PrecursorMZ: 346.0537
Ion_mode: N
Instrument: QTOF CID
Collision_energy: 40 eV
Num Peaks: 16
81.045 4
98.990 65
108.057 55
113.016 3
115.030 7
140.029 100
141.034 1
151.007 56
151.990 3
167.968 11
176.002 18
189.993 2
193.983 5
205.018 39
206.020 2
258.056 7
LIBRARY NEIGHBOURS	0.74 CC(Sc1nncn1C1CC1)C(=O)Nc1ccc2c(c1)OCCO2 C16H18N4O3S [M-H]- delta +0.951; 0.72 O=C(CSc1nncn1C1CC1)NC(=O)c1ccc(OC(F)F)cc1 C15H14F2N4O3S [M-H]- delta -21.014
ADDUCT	[M-H]-
FORMULA	C15H14ClN5OS
FRAGMENTS	205.018 C10H6ClN2O-; 151.007 C7H4ClN2-; 140.029 C5H6N3S-; 115.030 C7H3N2-; 108.057 C5H6N3-
NAME	N-(3-chloro-4-cyanophenyl)-2-{[4-(prop-2-en-1-yl)-4H-1,2,4-triazol-3-yl]sulfanyl}propanamide
SMILES	C=CCn1cnnc1SC(C)C(=O)Nc1ccc(C#N)c(Cl)c1
